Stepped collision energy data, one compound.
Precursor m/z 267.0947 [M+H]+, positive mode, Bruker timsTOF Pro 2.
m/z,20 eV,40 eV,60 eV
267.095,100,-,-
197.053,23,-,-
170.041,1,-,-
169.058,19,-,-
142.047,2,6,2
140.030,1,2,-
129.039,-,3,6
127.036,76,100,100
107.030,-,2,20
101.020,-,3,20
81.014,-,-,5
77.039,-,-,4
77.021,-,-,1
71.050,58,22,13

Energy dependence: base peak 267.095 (C13H13F2N2O2+) at low CE -> 127.036 (C7H5F2+) at high CE.
{"fragments": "197.053 C9H7F2N2O+, 169.058 C8H7F2N2+, 127.036 C7H5F2+, 71.050 C4H7O+", "formula": "C13H12F2N2O2", "smiles": "c1(F)cccc(F)c1Cc1noc(C2CCCO2)n1"}
